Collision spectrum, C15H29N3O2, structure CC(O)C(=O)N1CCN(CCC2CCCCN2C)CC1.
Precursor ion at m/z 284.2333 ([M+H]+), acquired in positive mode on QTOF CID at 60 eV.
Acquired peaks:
+++, 30-100%: 98.097 [C6H12N+] 70.065 [C4H8N+] | ++, 5-30%: 126.128 [C8H16N+] 99.092 [C5H11N2+] | +, 0-5%: 84.081 [C5H10N+] 96.081 [C6H10N+] 82.065 [C5H8N+] 171.112 [C8H15N2O2+]
